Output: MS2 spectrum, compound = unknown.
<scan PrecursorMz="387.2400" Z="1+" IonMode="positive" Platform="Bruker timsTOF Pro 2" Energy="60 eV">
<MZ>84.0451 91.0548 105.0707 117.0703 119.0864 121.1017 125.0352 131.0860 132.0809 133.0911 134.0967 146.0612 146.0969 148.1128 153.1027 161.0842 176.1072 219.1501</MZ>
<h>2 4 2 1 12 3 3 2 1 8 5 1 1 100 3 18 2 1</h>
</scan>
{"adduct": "[M+H]+", "precursor_ion": "C21H31N4O3+", "formula": "C21H30N4O3", "rdbe": "9", "groups": "amide; tertiary amine; benzene ring", "smiles": "Cc1cc(C)c(NC(=O)CN(C)CC(=O)Nc2cc(C(C)(C)C)no2)c(C)c1"}
